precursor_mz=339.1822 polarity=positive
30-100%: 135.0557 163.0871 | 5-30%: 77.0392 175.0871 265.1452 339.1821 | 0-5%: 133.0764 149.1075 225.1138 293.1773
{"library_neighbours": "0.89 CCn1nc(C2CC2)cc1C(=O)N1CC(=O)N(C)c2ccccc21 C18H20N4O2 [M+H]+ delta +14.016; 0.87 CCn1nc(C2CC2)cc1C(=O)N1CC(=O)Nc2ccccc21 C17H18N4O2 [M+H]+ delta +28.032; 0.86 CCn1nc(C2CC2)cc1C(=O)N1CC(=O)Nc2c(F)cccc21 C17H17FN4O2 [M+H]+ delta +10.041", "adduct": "[M+H]+", "candidate_formulas": "C10H24FN8O2P (+1.6 ppm), C19H22N4O2 (+1.9 ppm), C11H27ClN8S (-5.5 ppm); 39 CHNOPSFCl formulas within 10 ppm", "formula": "C19H22N4O2", "groups": "amide; lactam; benzene ring; pyrazole", "smiles": "CCn1nc(C2CC2)cc1C(=O)N1c2ccccc2NC(=O)C1(C)C", "instrument": "Bruker timsTOF Pro 2", "collision_energy": "40 eV", "ccs": "181.4"}
